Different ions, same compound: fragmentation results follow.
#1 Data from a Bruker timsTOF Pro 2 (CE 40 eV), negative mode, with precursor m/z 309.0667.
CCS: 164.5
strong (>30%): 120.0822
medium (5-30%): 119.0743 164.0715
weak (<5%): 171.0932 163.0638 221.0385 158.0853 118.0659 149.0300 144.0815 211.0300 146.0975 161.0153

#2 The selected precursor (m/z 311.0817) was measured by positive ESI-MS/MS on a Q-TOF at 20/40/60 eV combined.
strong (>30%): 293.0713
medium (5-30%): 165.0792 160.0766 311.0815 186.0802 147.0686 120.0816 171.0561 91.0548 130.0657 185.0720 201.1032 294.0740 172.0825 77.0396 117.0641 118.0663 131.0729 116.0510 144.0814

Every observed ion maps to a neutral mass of 310.0740 from 309.0667 as [M-H]-, 310.0744 from 311.0817 as [M+H]+.
Suggest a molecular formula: C12H14N4O4S. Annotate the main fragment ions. from the [M-H]- precursor, 164.0715 C9H10NO2-, 120.0822 C8H10N-, 119.0743 C8H9N-. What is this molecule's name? 4,5-dimethyl-2-(1-methyl-1H-1,2,3-triazole-5-sulfonamido)benzoic acid. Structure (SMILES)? Cc1cc(NS(=O)(=O)c2cnnn2C)c(C(=O)O)cc1C.
